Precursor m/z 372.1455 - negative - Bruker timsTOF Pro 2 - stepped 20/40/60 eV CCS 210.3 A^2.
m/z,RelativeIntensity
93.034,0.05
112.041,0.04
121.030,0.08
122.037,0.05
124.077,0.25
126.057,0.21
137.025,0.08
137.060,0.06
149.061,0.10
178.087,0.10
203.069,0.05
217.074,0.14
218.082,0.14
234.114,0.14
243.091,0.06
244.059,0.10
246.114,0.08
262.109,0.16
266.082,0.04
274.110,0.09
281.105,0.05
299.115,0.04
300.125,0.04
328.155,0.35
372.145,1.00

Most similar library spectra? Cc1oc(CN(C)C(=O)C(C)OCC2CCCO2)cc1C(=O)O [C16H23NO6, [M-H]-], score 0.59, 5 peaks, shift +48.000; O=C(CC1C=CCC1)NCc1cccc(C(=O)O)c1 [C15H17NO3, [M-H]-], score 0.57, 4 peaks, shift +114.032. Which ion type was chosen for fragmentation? [M-H]-. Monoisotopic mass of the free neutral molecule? 373.1525. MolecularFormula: C20H23NO6. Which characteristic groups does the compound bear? carboxylic acid; amide; benzene ring; furan. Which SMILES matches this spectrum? CCOc1cccc2c1OCC(C(=O)N(C)Cc1cc(C(=O)O)c(C)o1)C2.
